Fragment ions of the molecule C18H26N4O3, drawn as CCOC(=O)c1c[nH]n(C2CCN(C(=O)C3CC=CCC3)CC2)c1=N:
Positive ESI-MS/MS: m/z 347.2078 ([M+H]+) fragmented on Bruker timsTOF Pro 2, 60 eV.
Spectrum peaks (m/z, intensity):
strong (>30%): 79.055 81.071 110.036
medium (5-30%): 77.039 84.081 128.046 156.077
weak (<5%): 82.065
Ion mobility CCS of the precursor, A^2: 184.8
